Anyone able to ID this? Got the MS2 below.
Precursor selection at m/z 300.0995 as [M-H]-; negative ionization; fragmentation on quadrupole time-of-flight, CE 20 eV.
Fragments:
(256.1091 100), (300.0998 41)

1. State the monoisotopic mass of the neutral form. 301.1063
2. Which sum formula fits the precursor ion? C15H14N3O4-
3. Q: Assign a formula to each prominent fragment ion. 256.1091 C14H14N3O2-
4. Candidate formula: C15H15N3O4
5. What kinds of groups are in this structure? carboxylic acid, phenol, benzene ring, morpholine
6. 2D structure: O=C(O)c1cnc(N2CCOC(c3cccc(O)c3)C2)cn1
